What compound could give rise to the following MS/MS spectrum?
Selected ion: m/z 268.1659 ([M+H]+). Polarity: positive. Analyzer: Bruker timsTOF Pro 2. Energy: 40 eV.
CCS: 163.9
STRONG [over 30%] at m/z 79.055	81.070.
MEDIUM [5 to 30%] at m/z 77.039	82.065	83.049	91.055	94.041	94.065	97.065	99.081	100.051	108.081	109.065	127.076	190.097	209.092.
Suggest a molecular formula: C13H21N3O3. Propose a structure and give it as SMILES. CC(C)NC(=O)Cc1noc(C2CCCOCC2)n1.
